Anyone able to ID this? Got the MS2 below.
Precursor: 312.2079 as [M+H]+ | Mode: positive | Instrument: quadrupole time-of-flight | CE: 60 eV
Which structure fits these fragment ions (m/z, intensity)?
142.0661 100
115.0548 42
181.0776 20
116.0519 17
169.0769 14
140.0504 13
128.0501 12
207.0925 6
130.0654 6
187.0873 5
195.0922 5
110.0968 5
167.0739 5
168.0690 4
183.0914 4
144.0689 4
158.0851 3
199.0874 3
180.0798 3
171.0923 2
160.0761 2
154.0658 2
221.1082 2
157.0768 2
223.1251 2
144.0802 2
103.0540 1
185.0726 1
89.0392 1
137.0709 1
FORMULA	C19H25N3O
SMILES	OCc1cc2ccccc2nc1N1CCC(N2CCCC2)CC1
